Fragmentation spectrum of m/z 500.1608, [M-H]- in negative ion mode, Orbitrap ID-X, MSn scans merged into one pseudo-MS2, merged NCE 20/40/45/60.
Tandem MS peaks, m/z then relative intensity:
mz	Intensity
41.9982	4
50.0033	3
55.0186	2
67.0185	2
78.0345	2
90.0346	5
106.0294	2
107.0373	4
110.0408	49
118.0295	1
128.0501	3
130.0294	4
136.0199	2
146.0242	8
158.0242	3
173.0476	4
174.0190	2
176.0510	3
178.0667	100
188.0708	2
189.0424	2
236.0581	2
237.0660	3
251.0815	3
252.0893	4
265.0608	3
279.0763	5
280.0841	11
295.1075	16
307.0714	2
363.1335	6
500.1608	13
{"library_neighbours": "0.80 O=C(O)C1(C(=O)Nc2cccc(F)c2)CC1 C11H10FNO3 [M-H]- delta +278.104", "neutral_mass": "501.1700", "formula": "C28H24FN3O5", "fragments": "295.1075 C17H15N2O3-; 280.0841 C16H12N2O3-; 110.0408 C6H5FN-", "name": "Cabozantinib", "smiles": "COc1cc2nccc(Oc3ccc(NC(=O)C4(C(=O)Nc5ccc(F)cc5)CC4)cc3)c2cc1OC"}
